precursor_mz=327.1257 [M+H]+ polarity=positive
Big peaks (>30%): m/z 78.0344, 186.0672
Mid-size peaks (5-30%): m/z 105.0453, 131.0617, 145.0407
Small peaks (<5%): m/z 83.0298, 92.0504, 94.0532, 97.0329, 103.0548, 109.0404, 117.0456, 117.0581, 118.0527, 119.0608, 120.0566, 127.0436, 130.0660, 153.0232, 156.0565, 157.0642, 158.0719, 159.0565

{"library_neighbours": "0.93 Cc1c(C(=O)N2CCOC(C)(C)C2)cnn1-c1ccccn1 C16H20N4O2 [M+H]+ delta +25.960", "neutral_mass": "326.1179", "candidate_formulas": "C10H20F5N2O2P (+0.5 ppm), C17H15FN4O2 (+1.6 ppm), C9H16F6N4O2 (+2.1 ppm), C17H20F2O2S (+9.9 ppm); 56 CHNOPSFCl formulas within 10 ppm", "formula": "C17H15FN4O2", "rdbe": "12", "smiles": "COc1ccc(F)cc1NC(=O)c1cnn(-c2ccccn2)c1C", "instrument": "Bruker timsTOF Pro 2", "collision_energy": "60 eV", "ccs": "180.2"}
